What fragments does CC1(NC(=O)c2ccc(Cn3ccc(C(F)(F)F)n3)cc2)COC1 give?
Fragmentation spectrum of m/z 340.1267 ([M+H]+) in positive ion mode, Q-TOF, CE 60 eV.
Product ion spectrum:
77.0387 27
89.0389 100
104.0500 18
105.0341 28
106.0658 38
116.0500 30
123.0291 5
128.0495 5
129.0558 9
134.0611 4
147.0171 16
155.0610 54
158.0400 6
178.0469 8
204.0496 4
205.0577 26
225.0638 17
232.0687 4
252.0739 6
253.0619 7
CCS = 183.5
